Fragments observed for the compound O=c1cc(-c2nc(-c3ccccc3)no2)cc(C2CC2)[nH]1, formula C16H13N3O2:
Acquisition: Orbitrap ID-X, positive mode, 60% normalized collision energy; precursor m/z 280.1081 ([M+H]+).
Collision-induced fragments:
79.0539 14 C6H7+
89.0383 11
90.0461 13
91.0540 5
95.0489 6
106.0649 24 C7H8N+
116.0492 11 C8H6N+
117.0571 14 C8H7N+
120.0442 14 C7H6NO+
134.0599 24 C8H8NO+
135.0677 100 C8H9NO+
